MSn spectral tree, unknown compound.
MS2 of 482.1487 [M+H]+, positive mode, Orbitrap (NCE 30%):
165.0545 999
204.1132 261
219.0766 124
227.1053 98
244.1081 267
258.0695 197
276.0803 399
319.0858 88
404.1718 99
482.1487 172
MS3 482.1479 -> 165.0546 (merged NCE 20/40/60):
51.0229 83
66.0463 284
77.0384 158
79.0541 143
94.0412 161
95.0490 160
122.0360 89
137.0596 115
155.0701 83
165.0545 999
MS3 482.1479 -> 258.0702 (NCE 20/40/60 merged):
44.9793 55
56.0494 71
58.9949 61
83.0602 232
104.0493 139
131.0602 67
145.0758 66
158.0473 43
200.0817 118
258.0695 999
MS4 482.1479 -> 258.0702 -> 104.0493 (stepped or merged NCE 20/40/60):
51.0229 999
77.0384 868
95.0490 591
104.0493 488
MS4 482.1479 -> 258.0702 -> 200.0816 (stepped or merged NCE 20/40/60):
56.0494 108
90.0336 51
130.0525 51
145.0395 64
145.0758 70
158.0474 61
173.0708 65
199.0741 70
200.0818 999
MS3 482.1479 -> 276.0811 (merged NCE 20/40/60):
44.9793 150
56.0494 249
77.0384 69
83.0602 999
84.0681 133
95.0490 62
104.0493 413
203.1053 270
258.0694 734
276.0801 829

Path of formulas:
C23H24N5O5S+ -(C10H12N2O4)-> C13H12N3OS+ -(C2H2S)-> C11H10N3O+
Question: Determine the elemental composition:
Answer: C23H23N5O5S
Question: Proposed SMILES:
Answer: COc1ccc(-c2nnc(SCC(=O)Nc3c(C)n(C)n(-c4ccccc4)c3=O)o2)cc1OC
